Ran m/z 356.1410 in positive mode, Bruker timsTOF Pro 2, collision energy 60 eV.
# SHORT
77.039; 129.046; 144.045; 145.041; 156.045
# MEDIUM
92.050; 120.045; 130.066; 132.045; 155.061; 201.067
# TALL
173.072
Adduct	[M+H]+
Formula	C19H18FN3O3
Smiles	O=C(CCc1nc2ccccc2c(=O)[nH]1)NCCOc1ccccc1F
